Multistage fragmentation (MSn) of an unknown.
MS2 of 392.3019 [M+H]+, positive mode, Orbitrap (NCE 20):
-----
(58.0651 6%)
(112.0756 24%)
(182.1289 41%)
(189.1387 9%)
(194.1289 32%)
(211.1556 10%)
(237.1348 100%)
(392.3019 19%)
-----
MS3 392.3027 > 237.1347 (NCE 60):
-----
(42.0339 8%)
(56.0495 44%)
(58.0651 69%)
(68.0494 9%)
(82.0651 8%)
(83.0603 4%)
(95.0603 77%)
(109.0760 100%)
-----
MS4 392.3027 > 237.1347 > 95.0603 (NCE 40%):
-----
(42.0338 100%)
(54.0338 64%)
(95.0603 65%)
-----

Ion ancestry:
C21H38N5O2+ -(C10H21N)-> C11H17N4O2+ -(C6H10N2O2)-> C5H7N2+
Formula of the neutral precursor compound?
C21H37N5O2
Canonical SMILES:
CCC1(CC)CCC(NC(=O)NCC2OCCN(C)C2c2cnn(C)c2)CC1
